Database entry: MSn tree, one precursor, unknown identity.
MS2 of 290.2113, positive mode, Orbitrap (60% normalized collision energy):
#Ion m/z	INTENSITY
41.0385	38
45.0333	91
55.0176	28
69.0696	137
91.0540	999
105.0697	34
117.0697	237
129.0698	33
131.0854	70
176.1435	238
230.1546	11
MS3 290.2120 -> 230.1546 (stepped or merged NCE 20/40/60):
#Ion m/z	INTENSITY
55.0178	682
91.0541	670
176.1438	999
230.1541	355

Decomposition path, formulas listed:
C18H28NO2+ -(C3H8O)-> C15H20NO+
{"adduct": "[M+H]+", "formula": "C18H27NO2", "smiles": "CC(C)C(O)CC(=O)N1CCC(Cc2ccccc2)CC1"}
